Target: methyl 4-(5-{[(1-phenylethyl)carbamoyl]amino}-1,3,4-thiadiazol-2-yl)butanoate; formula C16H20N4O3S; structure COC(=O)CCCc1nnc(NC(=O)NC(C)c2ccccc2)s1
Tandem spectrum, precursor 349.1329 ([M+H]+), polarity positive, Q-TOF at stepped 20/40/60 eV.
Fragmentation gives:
>30%	142.0438 [C5H8N3S+], 170.0387 [C6H8N3OS+], 202.0652, 245.0710
5-30%	75.0012, 105.0700 [C8H9+], 168.0233 [C6H6N3OS+], 196.0179, 213.0447, 349.1330 [C16H21N4O3S+]
<5%	100.0216, 114.0124 [C3H4N3S+], 125.0172 [C5H5N2S+], 144.0397, 172.0350, 317.1061 [C15H17N4O2S+]
